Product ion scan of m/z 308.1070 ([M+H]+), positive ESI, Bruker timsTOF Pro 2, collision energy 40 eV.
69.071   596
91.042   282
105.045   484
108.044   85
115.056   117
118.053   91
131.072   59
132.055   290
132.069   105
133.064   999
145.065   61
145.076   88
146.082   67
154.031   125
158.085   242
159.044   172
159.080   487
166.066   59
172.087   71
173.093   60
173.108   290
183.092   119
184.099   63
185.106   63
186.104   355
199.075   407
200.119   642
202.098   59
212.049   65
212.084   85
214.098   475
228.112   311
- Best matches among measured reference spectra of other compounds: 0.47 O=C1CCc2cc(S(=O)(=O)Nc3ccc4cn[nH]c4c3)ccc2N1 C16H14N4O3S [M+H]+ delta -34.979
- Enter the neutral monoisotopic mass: 307.0991
- Best-fit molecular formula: C14H17N3O3S
- Assigned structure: CC(c1nc(-c2cccc(NS(C)(=O)=O)c2)no1)C1CC1
